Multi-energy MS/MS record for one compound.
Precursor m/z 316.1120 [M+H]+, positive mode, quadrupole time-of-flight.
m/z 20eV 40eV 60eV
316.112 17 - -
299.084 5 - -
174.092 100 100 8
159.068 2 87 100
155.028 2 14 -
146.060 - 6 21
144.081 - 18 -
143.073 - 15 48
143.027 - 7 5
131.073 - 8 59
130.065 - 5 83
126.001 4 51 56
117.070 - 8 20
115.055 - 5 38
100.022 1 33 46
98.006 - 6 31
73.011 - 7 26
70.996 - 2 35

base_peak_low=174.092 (C11H12NO+); base_peak_high=159.068 (C10H9NO+)
What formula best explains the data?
C16H17N3O2S
Translate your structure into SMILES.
COc1cccc2[nH]cc(CCNC(=O)c3scnc3C)c12
